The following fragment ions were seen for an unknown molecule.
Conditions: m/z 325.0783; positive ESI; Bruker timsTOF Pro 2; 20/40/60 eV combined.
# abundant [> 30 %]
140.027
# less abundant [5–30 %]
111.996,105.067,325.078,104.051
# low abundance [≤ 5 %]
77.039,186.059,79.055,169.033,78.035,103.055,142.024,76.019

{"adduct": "[M+H]+", "formula": "C15H17ClN2O2S", "smiles": "Cc1ccc(S(=O)(=O)NC(C)c2ccc(Cl)cn2)c(C)c1"}
